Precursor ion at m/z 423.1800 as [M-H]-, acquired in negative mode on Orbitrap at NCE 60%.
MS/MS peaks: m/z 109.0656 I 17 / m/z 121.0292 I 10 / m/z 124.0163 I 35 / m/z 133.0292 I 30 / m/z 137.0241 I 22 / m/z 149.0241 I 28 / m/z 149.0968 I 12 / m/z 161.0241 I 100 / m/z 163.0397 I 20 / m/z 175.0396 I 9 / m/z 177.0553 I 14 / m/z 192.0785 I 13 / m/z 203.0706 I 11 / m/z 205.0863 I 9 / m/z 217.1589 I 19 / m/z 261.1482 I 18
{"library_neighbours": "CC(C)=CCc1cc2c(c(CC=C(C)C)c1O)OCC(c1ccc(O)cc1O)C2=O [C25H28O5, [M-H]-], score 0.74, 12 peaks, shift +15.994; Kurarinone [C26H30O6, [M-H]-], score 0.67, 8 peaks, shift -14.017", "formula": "C25H28O6", "fragments": "261.1482 C16H21O3-, 217.1589 C15H21O-, 192.0785 C11H12O3-, 163.0397 C9H7O3-, 161.0241 C9H5O3-, 149.0241 C8H5O3-, 133.0292 C8H5O2-, 109.0656 C7H9O-", "np_class": "Shikimates and Phenylpropanoids > Isoflavonoids > Isoflavanones", "name": "Orientanol E", "smiles": "CC(C)=CCc1c(O)c(CC=C(C)C)c2c(c1O)C(=O)C(c1ccc(O)cc1O)CO2", "main_genus": "Erythrina"}
